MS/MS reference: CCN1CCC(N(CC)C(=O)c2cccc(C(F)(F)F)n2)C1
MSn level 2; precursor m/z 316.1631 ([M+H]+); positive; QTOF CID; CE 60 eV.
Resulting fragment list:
68.0503 (26) "C4H6N+"
70.0660 (96) "C4H8N+"
75.0049 (4)
85.0771 (3)
96.0816 (19) "C6H10N+"
98.0970 (86) "C6H12N+"
111.0919 (7) "C6H11N2+"
125.1075 (4) "C7H13N2+"
126.0155 (21) "C6H2F2N+"
128.0315 (4)
144.0263 (6)
146.0216 (100) "C6H3F3N+"
153.0264 (6)
156.0264 (6) "C7H4F2NO+"
160.0377 (12)
173.0329 (19) "C7H4F3N2+"
CCS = 170.4
